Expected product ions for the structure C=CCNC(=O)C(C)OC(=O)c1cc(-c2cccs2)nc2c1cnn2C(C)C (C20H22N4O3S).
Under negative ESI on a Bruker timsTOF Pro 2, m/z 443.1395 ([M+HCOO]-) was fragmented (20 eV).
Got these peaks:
M/Z: 154.051 242.075 242.082 286.066 287.064 314.095 314.099 397.132
Abund: 64 21 6 100 5 6 6 54
ann: [C7H8NO3-] [C13H12N3S-] - [C14H12N3O2S-] - - [C16H16N3O2S-] [C20H21N4O3S-]
CCS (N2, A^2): 209.5
